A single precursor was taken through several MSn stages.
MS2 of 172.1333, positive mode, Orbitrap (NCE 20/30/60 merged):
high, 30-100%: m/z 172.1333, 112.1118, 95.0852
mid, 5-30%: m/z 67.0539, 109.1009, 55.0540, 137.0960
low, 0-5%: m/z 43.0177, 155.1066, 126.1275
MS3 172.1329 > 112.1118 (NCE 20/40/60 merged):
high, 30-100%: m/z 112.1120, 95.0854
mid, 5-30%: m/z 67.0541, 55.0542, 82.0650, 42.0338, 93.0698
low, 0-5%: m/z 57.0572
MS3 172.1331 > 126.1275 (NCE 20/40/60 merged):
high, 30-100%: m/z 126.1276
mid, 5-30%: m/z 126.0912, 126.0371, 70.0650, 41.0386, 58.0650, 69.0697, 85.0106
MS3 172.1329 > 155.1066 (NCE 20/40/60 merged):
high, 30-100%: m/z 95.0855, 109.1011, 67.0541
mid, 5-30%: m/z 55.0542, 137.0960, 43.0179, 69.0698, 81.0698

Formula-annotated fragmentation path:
C9H18NO2+ -(C2H4O2)-> C7H14N+
C9H18NO2+ -(CH2O2)-> C8H16N+
C9H18NO2+ -(H3N)-> C9H15O2+
1. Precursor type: [M+H]+
2. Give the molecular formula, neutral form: C9H17NO2
3. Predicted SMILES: CC1(C)CCC(C)(CC(=O)O)N1
4. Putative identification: 2-(2,5,5-trimethylpyrrolidin-2-yl)acetic acid
